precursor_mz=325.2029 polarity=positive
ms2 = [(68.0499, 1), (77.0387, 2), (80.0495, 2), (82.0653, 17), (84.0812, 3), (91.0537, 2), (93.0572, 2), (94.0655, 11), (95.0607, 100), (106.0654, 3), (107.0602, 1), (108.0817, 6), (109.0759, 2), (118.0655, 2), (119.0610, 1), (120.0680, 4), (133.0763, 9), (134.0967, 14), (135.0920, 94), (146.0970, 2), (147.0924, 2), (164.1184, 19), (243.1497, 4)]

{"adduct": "[M+H]+", "candidate_formulas": "C19H24N4O (+1.9 ppm), C9H22F2N10O (+3.1 ppm), C17H29N2O2P (-3.2 ppm), C13H29ClN4O3 (+8.7 ppm); 24 CHNOPSFCl formulas within 10 ppm", "formula": "C19H24N4O", "fragments": "164.1184 C9H14N3+, 135.0920 C8H11N2+, 134.0967 C9H12N+, 133.0763 C8H9N2+, 108.0817 C7H10N+, 95.0607 C5H7N2+, 94.0655 C6H8N+, 82.0653 C5H8N+", "groups": "amide; tertiary amine; benzene ring; pyrrolidine; pyrazole", "smiles": "CC1Cc2ccccc2N1C(=O)CN1CCCC1c1cnn(C)c1", "instrument": "Bruker timsTOF Pro 2", "collision_energy": "40 eV", "ccs": "178.8"}
